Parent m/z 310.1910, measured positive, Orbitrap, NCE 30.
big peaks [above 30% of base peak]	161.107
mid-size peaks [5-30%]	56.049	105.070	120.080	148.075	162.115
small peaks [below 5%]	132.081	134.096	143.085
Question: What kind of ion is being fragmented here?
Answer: [M+H]+
Question: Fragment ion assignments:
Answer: 162.115 C10H14N2+; 161.107 C10H13N2+; 148.075 C9H10NO+; 120.080 C8H10N+; 56.049 C3H6N+
Question: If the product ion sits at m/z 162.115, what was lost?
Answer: C9H10NO
Question: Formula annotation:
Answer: C19H23N3O
Question: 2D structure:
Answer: COc1ccc(C(C)=NN2CCN(c3ccccc3)CC2)cc1
Question: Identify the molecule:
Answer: N-(1-(4-METHOXYPHENYL)ETHYLIDENE)-4-PHENYL-1-PIPERAZINAMINE
